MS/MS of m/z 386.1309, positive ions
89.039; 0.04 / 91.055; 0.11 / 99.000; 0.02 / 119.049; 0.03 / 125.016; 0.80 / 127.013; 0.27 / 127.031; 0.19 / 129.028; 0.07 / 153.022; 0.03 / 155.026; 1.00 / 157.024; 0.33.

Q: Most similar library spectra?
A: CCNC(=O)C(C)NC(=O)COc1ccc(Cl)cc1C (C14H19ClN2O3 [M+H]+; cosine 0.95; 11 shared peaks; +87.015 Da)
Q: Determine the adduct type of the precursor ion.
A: [M+H]+
Q: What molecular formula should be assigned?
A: C17H24ClN3O3S
Q: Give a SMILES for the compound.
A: n1(Cc2c(Cl)cccc2OC)nc(C)c(S(=O)(=O)N(CC)CC)c1C
Q: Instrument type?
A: Bruker timsTOF Pro 2
Q: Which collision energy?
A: 40 eV
Q: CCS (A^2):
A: 184.7
